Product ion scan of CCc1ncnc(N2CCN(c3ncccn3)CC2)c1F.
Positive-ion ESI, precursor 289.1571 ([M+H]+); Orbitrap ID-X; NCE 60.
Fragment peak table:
# <5%
53.038 [C4H5+], 80.049, 95.060, 108.055 [C5H6N3+], 119.060 [C7H7N2+], 120.056 [C6H6N3+], 121.076 [C7H9N2+], 131.060 [C8H7N2+], 149.082 [C7H9N4+], 153.070
# 5-30%
96.044, 96.055 [C4H6N3+], 106.040 [C5H4N3+], 122.071 [C6H8N3+], 126.059 [C6H7FN2+], 133.063, 141.082, 168.093 [C8H11FN3+]
# >30%
97.039, 148.087 [C8H10N3+]
